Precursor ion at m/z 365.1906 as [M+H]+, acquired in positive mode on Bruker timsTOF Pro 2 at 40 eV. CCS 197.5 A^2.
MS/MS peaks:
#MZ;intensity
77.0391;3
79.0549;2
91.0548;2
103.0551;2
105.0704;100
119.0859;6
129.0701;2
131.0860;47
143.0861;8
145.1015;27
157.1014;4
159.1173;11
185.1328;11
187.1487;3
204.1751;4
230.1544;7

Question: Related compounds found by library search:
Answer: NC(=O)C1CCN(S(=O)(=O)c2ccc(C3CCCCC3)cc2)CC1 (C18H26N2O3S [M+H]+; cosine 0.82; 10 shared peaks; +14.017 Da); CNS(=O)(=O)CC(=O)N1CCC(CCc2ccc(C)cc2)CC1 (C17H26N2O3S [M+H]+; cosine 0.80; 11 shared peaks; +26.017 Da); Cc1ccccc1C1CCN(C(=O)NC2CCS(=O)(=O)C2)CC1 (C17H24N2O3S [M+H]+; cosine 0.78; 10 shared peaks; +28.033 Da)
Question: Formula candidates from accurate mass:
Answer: C19H28N2O3S (+3.5 ppm), C10H25N10O3P (-4.3 ppm), C12H25FN8O2S (+7.7 ppm); 53 CHNOPSFCl formulas within 10 ppm
Question: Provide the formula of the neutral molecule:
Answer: C19H28N2O3S
Question: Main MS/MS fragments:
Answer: 185.1328 C14H17+, 159.1173 C12H15+, 145.1015 C11H13+, 131.0860 C10H11+, 105.0704 C8H9+
Question: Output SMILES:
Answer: Cc1ccc(CCC2CCN(C(=O)NC3CCS(=O)(=O)C3)CC2)cc1
